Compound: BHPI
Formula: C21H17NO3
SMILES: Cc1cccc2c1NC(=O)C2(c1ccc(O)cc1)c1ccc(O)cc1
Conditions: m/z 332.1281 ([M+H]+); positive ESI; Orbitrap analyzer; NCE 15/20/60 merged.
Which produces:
strong (>30%): 238.087 [C15H12NO2+]
medium (5-30%): 210.092 [C14H12NO+] 223.063 [C14H9NO2+]
weak (<5%): 165.070 [C13H9+] 167.073 182.097 [C13H12N+] 183.081 [C13H11O+] 211.076 [C14H11O2+]
